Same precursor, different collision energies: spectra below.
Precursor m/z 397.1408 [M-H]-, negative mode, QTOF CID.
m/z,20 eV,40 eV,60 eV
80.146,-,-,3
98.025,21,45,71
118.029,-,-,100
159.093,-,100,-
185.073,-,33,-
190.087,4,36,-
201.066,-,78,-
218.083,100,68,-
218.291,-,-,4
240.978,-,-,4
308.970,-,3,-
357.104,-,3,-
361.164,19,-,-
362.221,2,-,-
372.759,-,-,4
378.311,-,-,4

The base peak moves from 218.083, C12H12NO3-, at the lowest energy to 118.029, C7H4NO-, at the highest.
Question: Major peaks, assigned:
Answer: 218.083 C12H12NO3-, 201.066 C11H9N2O2-, 190.087 C11H12NO2-, 185.073 C11H9N2O-, 159.093 C10H11N2-, 118.029 C7H4NO-, 98.025 C4H4NO2-
Question: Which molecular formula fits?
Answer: C21H22N2O6
Question: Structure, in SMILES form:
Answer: COc1ccc(CNC(=O)C2CC(=O)N(c3ccccc3OC)C2)cc1C(=O)O
